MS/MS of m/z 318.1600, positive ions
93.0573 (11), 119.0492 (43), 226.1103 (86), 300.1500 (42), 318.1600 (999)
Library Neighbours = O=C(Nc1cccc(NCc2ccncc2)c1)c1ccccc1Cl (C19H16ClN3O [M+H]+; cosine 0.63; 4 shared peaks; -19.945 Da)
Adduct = [M+H]+
Formula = C20H19N3O
Smiles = c1(CNc2ccc(NC(=O)c3cccc(C)c3)cc2)cccnc1
Instrument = Orbitrap ID-X
Collision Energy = NCE 20%
